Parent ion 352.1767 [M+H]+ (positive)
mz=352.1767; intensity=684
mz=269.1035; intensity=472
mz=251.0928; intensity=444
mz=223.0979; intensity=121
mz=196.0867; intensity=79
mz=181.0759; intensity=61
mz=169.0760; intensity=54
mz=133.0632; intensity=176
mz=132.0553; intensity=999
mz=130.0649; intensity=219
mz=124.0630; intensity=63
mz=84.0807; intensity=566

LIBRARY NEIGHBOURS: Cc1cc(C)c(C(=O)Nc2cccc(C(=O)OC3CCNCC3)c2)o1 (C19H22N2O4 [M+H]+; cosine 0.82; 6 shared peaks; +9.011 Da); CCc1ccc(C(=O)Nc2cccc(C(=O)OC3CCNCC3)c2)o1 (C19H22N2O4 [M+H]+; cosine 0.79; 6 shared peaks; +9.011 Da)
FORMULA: C19H21N5O2
PRECURSOR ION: C19H22N5O2+
SMILES: c1ccc(C(=O)N2CCCC(O)C2)cc1NCc1cnc2ccnn2c1
NAME: 1-{3-[({pyrazolo[1,5-a]pyrimidin-6-yl}methyl)amino]benzoyl}piperidin-3-ol
INSTRUMENT: Orbitrap ID-X, MSn scans merged into one pseudo-MS2
COLLISION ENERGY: stepped or merged NCE 15/20/40/60
